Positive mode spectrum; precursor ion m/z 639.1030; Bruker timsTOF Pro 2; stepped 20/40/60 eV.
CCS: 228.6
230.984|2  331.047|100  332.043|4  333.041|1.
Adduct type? [2M+Na]+
Chemical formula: C13H13FN4S2
Which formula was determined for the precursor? C26H26F2N8NaS4+
